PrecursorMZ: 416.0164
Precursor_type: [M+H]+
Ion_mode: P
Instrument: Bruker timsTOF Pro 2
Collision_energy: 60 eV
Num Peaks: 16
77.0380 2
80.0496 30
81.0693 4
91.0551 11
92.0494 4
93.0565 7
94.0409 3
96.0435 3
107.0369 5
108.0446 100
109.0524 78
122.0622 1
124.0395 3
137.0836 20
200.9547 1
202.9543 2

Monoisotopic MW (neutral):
415.0089
Deduce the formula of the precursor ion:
C16H19BrNO5S+
What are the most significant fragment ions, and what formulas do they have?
137.0836 C8H11NO+, 109.0524 C6H7NO+, 108.0446 C6H6NO+, 107.0369 C6H5NO+, 92.0494 C6H6N+, 91.0551 C7H7+, 81.0693 C6H9+, 80.0496 C5H6N+
Propose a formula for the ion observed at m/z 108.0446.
C6H6NO+
Which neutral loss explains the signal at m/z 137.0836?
C8H8BrO4S
Neutral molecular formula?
C16H18BrNO5S
Count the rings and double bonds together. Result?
8
List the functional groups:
methoxy; aniline nitrogen; sulfonamide; benzene ring; aryl bromide
Give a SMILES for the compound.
CCOc1ccccc1NS(=O)(=O)c1cc(OC)c(Br)cc1OC
Name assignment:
4-bromo-N-(2-ethoxyphenyl)-2,5-dimethoxybenzene-1-sulfonamide
